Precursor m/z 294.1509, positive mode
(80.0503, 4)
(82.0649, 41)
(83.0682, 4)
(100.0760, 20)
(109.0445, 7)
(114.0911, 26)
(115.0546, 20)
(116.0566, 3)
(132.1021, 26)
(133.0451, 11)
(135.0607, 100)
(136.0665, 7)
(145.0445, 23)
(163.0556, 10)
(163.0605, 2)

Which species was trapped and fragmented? [M+H]+
Suggest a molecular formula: C16H20FNO3
Indicative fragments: 109.0445 = fluorobenzyl
Which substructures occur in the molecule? amide; alcohol; methoxy; benzene ring; pyrrolidine; aryl fluoride
Inferred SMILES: COC1CC(CO)N(C(=O)CC=Cc2ccc(F)cc2)C1
Instrument: Bruker timsTOF Pro 2
CE: 40 eV
Collision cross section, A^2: 171.5
